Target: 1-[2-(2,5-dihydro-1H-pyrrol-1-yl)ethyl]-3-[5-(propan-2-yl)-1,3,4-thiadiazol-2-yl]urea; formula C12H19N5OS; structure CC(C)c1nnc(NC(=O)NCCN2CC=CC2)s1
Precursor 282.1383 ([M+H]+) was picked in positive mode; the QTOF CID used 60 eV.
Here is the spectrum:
# Intense [>30%]
68.0503 [C4H6N+] 69.0094 [C2HN2O+] 70.0297 [C3H4NO+] 75.0020 80.0504 [C5H6N+] 81.0581 [C5H7N+] 94.0655 [C6H8N+] 96.0813 [C6H10N+] 139.0873 [C7H11N2O+] 170.0390 [C6H8N3OS+]
# Moderate [5-30%]
69.0707 77.0395 [C6H5+] 79.0549 [C6H7+] 84.9862 [C2HN2S+] 85.9704 100.9810 102.0377 127.0328 [C5H7N2S+] 144.0593 [C5H10N3S+] 154.0079 [C5H4N3OS+]
CCS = 167.6
